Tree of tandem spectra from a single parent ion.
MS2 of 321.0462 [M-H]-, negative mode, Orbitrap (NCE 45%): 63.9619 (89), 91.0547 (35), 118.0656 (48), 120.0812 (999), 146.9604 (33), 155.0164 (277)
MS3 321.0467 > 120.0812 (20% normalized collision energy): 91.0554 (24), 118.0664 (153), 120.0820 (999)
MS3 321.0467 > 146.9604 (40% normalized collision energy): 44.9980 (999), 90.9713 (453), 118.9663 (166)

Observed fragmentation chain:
C15H14ClN2O2S- -(C7H4ClNO2S)-> C8H10N-
Formula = C15H15ClN2O2S
Name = (E)-4-chloro-N-methyl-N'-tosylbenzimidamide
Smiles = N(C(=NC)c1ccc(Cl)cc1)S(=O)(=O)c1ccc(C)cc1
